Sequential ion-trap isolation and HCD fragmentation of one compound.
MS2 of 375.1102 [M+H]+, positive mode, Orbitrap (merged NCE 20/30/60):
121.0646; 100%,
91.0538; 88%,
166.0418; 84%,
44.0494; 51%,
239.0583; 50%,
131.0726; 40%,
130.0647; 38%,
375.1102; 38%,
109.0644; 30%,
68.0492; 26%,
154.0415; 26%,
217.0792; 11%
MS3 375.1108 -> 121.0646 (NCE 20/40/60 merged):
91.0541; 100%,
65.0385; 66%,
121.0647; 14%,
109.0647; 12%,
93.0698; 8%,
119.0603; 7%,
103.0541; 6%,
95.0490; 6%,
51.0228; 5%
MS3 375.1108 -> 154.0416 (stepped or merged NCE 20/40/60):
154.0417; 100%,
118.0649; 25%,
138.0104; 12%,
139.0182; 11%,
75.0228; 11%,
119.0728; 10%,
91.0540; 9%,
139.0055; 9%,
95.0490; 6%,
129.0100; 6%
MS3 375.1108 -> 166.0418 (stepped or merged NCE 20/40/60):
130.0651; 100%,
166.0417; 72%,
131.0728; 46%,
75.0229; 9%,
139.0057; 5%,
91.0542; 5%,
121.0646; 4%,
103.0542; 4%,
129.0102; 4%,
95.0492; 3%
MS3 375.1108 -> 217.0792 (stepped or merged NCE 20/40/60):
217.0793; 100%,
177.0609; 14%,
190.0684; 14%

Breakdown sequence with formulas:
C19H20ClN2O4+ -(C11H11ClN2O3)-> C8H9O+
C19H20ClN2O4+ -(C11H11NO4)-> C8H9ClN+
C19H20ClN2O4+ -(C10H11NO4)-> C9H9ClN+
Formula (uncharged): C19H19ClN2O4
Compound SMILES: Cc1ccccc1OCC(=O)NCC1CN(c2cccc(Cl)c2)C(=O)O1
